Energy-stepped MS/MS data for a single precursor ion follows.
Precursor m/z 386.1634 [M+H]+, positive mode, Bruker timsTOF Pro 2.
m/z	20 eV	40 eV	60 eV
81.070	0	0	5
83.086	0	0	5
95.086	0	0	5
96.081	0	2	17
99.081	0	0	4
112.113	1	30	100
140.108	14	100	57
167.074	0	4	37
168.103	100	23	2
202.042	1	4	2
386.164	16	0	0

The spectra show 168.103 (C9H14NO2+) as the strongest signal at low energy, with 112.113 (C7H14N+) taking its place at high energy.
FORMULA: C21H24ClN3O2
SMILES: O=C(CN1CCCCCCC1=O)NC(c1cccc(Cl)c1)c1ccccn1
